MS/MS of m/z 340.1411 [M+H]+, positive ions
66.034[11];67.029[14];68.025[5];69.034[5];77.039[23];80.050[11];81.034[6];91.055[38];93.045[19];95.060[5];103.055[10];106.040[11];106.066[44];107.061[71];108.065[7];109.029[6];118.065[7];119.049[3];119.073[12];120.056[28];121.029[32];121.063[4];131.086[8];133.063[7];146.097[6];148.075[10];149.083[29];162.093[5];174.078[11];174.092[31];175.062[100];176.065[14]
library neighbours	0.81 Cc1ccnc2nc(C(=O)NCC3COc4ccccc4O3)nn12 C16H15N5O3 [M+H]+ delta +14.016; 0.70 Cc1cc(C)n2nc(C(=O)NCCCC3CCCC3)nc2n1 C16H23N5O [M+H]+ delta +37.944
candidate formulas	C17H17N5O3 (+2.0 ppm), C12H18ClN9O (+4.5 ppm), C11H19F2N5O5 (-4.7 ppm); 49 CHNOPSFCl formulas within 10 ppm
formula	C17H17N5O3
precursor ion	C17H18N5O3+
fragments	175.062 C8H7N4O+, 149.083 C7H9N4+, 121.029 C7H5O2+, 119.073 C8H9N+, 106.066 C7H8N+, 91.055 C7H7+, 77.039 C6H5+, 66.034 C4H4N+
smiles	Cc1cc(C)n2nc(C(=O)NCC3COc4ccccc4O3)nc2n1
instrument	Bruker timsTOF Pro 2
collision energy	60 eV
ccs	172.9
